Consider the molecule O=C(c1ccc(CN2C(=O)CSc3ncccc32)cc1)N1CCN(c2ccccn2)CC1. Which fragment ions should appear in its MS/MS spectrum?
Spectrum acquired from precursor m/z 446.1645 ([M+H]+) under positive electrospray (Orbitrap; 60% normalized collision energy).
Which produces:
89.038 49 C7H5+
90.046 144 C7H6+
118.041 999 C8H6O+
213.048 98 C12H9N2S+
226.056 33 C13H10N2S+
227.064 596 C13H11N2S+
255.058 317 C14H11N2OS+
283.054 990 C15H11N2O2S+
